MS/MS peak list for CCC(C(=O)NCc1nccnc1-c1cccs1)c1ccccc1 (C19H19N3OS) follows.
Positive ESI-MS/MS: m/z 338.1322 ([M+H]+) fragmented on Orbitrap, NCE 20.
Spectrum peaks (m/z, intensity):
91.0541 10 C7H7+
119.0854 55 C9H11+
175.0325 50 C9H7N2S+
192.0590 100 C9H10N3S+
320.1221 2 C19H18N3S+
338.1322 38 C19H20N3OS+
